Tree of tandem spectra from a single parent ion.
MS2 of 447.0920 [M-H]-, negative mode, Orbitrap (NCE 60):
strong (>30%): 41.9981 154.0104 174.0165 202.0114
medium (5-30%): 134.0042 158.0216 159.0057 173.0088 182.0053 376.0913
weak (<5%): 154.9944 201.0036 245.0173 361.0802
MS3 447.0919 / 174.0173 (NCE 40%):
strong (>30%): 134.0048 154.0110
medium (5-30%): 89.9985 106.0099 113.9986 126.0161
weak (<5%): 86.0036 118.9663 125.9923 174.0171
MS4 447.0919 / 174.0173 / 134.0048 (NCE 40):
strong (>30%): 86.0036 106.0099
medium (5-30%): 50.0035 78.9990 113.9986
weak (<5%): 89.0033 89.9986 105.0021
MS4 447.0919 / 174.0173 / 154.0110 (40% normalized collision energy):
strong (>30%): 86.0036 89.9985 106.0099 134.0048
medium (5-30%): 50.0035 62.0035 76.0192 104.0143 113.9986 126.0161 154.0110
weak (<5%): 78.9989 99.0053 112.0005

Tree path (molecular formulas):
C20H14F3N4O5-, minus C13H11N3O4 gives C7H3F3NO-, minus F2H2 gives C7HFNO-
C20H14F3N4O5-, minus C13H11N3O4 gives C7H3F3NO-, minus FH gives C7H2F2NO-
1. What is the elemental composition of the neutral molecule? C20H15F3N4O5
2. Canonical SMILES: CC1(c2ccc(CNC(=O)c3cc4c(C(F)(F)F)cc(=O)[nH]c4o3)cc2)NC(=O)NC1=O
